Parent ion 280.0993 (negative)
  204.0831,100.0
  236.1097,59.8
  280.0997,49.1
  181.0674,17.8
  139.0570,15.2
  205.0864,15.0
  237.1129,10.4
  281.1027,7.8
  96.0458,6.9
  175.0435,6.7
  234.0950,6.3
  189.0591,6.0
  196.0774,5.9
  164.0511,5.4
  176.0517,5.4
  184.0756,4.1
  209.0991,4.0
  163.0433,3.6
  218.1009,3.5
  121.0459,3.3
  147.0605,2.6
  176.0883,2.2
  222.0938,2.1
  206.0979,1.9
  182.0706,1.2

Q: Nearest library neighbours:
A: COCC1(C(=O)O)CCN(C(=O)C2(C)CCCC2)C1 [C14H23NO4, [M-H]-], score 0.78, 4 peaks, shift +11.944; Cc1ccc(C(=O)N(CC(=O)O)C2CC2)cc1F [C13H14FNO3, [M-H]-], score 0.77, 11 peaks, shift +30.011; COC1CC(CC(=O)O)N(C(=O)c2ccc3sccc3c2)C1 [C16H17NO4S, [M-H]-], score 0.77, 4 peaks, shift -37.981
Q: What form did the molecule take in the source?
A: [M-H]-
Q: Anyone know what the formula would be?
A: C14H16FNO4
Q: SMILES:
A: COCc1cc(C(=O)N(CC(=O)O)C2CC2)ccc1F
Q: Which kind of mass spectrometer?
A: Bruker timsTOF Pro 2
Q: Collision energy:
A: 20 eV
Q: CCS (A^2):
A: 162.7
